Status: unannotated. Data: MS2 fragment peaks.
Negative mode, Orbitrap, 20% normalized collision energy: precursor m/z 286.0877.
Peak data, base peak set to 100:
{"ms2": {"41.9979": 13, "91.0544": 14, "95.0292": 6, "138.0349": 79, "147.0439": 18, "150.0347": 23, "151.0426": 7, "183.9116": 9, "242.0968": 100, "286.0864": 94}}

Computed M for [M-H]-: 286.0877 + 1.0073 = 287.0950
5 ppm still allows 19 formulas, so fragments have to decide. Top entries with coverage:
C10H15FN5O2P +0.8 ppm, 97%
C9H22NO5PS -2.3 ppm, 82%
C16H14FNO3 -2.8 ppm, 97%
C10H22ClNO4S -2.9 ppm, 82%
C7H16F2N5O3P -3.2 ppm, 67%
Tied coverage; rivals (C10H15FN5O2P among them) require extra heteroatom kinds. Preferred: C16H14FNO3, -2.8 ppm, RDBE 10.
Fragment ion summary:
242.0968 C15H13FNO-, loss of carbon dioxide (CO2)
147.0439 C9H7O2-, loss of C7H6FNO
95.0292 C6H4F-, loss of C10H9NO3
91.0544 C7H7-, loss of C9H6FNO3
41.9979 CNO-, loss of C15H13FO2; cyanate
Rough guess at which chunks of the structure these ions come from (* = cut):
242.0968 *C(Cc1ccccc1)NC(=O)c1ccc(F)cc1
147.0439 *C(Cc1ccccc1)C(=O)O
95.0292 *c1ccc(F)cc1
91.0544 *Cc1ccccc1
Spectrum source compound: O=C(NC(Cc1ccccc1)C(=O)O)c1ccc(F)cc1, C16H14FNO3.
